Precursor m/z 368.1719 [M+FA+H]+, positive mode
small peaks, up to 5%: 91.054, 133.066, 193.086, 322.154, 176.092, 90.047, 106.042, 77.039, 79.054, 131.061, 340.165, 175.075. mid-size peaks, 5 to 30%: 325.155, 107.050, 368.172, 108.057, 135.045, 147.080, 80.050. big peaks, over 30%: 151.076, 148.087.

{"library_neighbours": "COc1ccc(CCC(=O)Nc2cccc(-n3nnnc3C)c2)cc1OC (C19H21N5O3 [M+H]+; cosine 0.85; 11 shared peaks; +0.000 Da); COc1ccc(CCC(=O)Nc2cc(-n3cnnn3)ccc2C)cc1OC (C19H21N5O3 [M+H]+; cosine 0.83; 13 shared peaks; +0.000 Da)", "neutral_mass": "321.1576", "candidate_formulas": "C13H19F4N5 (+4.6 ppm), C17H23NO5 (+4.7 ppm), C15H25F2NO2S (+5.4 ppm), C14H27NO5S (-5.8 ppm); 26 CHNOPSFCl formulas within 10 ppm", "formula": "C17H23NO5", "fragments": "151.076 C9H11O2+; 148.087 C10H12O+; 135.045 C8H7O2+; 108.057 C7H8O+; 107.050 C7H7O+", "diagnostic_ions": "107.050 = hydroxybenzyl, 91.054 = benzyl/tropylium, 77.039 = phenyl", "rdbe": "7", "groups": "carboxylic acid, amide, benzene ring, morpholine", "smiles": "C(=O)(Cc1ccc(OCC(C)C)cc1)N1CCOC(C(=O)O)C1", "instrument": "Bruker timsTOF Pro 2", "collision_energy": "20/40/60 eV combined", "ccs": "177.7"}
